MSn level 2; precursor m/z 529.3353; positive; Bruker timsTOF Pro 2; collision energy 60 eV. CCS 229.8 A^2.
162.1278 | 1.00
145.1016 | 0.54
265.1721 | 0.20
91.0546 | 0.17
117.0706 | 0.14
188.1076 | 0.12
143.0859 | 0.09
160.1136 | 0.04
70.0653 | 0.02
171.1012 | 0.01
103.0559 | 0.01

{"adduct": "[2M+H]+", "neutral_mass": "264.1638", "formula": "C15H21FN2O", "precursor_ion": "C30H43F2N4O2+", "groups": "urea; benzene ring; pyrrolidine", "name": "3-benzyl-N-(3-fluoropropyl)pyrrolidine-1-carboxamide", "smiles": "O=C(NCCCF)N1CCC(Cc2ccccc2)C1"}
